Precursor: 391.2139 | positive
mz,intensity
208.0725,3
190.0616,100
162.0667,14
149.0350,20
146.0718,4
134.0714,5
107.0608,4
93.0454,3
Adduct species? [M+H]+
Empirical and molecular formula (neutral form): C23H26N4O2
Mass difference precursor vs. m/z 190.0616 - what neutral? C14H19N
Which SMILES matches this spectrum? Cn1cc(C(=O)N2CC3(CCCCC3)C2c2ccccc2)c(=O)c2cnn(C)c21
Instrument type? Bruker timsTOF Pro 2
Which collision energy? 60 eV
CCS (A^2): 193.9
